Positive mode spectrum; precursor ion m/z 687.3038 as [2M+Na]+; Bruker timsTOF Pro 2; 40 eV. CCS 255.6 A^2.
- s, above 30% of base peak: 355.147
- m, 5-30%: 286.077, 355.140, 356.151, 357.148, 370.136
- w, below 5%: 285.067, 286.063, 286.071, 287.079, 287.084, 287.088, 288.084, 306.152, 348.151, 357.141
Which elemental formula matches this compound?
C18H24N2O2S
Give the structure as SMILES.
CC(C)=CCSc1ccccc1C(=O)N1CCCC(C(N)=O)C1
